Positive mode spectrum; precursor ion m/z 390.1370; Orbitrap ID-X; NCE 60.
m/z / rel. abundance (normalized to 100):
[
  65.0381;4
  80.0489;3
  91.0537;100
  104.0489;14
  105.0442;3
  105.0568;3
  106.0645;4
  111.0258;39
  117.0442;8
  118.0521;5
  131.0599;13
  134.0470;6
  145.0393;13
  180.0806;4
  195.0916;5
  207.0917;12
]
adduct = [M+H]+
formula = C21H19N5OS
groups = amide, benzene ring, pyridine, thiophene
smiles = O=C(NCCc1cccs1)c1nnn(Cc2ccccc2)c1-c1ccncc1
